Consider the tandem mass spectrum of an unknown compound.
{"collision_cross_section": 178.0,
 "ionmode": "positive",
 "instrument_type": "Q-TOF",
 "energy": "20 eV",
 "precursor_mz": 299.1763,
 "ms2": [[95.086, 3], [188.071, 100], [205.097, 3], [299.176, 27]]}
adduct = [M+H]+
neutral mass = 298.1681
precursor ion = C18H23N2O2+
fragments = 188.071 C11H10NO2+; 95.086 C7H11+
formula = C18H22N2O2
rdbe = 9
groups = amide; lactam; benzene ring
smiles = CC1(C)C(=O)Nc2cc(C(=O)NCC3(C4CC4)CC3)ccc21
